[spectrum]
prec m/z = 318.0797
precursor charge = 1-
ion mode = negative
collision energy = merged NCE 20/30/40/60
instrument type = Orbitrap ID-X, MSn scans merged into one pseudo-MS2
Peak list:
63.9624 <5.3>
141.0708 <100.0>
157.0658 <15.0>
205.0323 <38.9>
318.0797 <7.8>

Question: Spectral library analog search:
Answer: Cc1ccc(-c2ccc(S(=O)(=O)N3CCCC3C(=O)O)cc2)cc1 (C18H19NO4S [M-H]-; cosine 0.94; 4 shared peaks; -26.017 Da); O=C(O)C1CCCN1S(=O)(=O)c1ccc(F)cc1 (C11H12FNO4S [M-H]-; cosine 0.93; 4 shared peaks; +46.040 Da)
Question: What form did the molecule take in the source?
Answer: [M-H]-
Question: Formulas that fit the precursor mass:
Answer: C17H18FNS2 (+1.6 ppm), C16H17NO4S (-2.7 ppm), C8H16ClF2N5O4 (+3.4 ppm), C14H11F2N5O2 (-3.5 ppm), C13H19Cl2N3O2 (+4.8 ppm); 30 CHNOPSFCl formulas within 5 ppm
Question: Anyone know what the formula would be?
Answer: C16H17NO4S
Question: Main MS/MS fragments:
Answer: 205.0323 C11H9O2S-; 141.0708 C11H9-; 63.9624 O2S-
Question: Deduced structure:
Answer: Cc1ccc(S(=O)(=O)N2CCCC2C(=O)O)c2ccccc12
